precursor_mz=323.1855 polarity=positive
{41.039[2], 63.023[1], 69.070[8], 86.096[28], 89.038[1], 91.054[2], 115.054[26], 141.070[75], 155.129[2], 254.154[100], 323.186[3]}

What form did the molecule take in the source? [M+H]+. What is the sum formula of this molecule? C19H22N4O. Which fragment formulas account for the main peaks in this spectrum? 254.154 C17H20NO+; 141.070 C11H9+; 86.096 C5H12N+; 69.070 C5H9+. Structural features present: amide, benzene ring. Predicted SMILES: CC(C)C(Cn1ccnn1)NC(=O)Cc1cccc2ccccc12. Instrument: Orbitrap ID-X, MSn scans merged into one pseudo-MS2. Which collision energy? merged NCE 15/20/30/40/60.
